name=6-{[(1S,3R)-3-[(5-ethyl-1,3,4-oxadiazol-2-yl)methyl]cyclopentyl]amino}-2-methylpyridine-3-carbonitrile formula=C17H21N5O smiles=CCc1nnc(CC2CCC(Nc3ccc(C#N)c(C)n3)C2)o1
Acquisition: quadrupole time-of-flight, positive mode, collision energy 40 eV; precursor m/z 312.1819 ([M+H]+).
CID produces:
67.0551;3[C5H7+] 71.0608;5[C3H7N2+] 79.0548;4[C6H7+] 81.0704;7[C6H9+] 113.0718;100[C5H9N2O+] 117.0456;13[C7H5N2+] 125.0715;4[C6H9N2O+] 133.0635;3 134.0724;83[C7H8N3+] 137.1086;3[C8H13N2+] 179.1192;60[C10H15N2O+] 239.1296;5[C14H15N4+] 294.1711;4
